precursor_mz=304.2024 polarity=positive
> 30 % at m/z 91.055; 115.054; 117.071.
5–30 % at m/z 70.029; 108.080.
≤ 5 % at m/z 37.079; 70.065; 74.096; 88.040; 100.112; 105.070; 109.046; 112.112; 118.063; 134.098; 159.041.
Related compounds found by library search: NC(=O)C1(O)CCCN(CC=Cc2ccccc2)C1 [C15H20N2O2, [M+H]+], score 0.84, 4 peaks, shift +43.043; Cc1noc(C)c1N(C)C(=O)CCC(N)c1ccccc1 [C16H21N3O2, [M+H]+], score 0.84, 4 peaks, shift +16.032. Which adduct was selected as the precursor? [M+H]+. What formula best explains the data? C17H25N3O2. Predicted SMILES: CCC(C)NC(=O)C(C)NC(=O)NC1CC1c1ccccc1. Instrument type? Bruker timsTOF Pro 2. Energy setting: 60 eV. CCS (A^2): 252.9.
